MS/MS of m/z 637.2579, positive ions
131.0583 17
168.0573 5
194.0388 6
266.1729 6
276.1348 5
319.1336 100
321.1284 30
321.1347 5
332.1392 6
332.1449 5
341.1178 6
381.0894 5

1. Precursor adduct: [2M+H]+
2. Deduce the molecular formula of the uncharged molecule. C16H19ClN4O
3. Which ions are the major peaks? 168.0573 C9H11ClN+
4. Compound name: 6-chloro-N-[2-(1-methyl-1H-pyrazol-5-yl)ethyl]-1,2,3,4-tetrahydroisoquinoline-2-carboxamide
5. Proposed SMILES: Cn1nccc1CCNC(=O)N1CCc2cc(Cl)ccc2C1
6. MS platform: Bruker timsTOF Pro 2
7. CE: 20/40/60 eV combined
